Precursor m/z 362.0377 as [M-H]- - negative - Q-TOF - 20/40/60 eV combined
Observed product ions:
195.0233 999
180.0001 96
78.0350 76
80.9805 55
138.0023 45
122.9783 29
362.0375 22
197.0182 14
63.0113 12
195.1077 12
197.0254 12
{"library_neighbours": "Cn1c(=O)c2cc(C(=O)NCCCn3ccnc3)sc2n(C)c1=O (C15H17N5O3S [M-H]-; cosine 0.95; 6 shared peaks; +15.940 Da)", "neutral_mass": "363.0444", "candidate_formulas": "C16H14ClN3O3S (+1.5 ppm), C14H10F5N3OS (-4.1 ppm), C11H12Cl2FN7O2 (+10.0 ppm); 139 CHNOPSFCl formulas within 10 ppm", "formula": "C16H14ClN3O3S", "fragments": "195.0233 C8H7N2O2S-", "groups": "amide, benzene ring, thiophene, pyrimidine, aryl chloride", "smiles": "Cn1c(=O)c2cc(C(=O)NCc3ccccc3Cl)sc2n(C)c1=O"}
